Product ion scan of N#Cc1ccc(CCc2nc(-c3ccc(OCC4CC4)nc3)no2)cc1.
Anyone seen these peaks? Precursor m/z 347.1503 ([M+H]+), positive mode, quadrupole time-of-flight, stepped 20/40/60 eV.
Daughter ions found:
293.1042 (100, C16H13N4O2+), 121.0402 (18), 177.0539 (14, C8H7N3O2+), 136.0511 (13, C6H6N3O+), 130.0658 (12, C9H8N+), 137.0352 (10), 347.1510 (9, C20H19N4O2+), 118.0406 (4, C6H4N3+), 119.0245 (3), 103.0297 (3), 116.0501 (3, C8H6N+), 103.0548 (2, C8H7+)
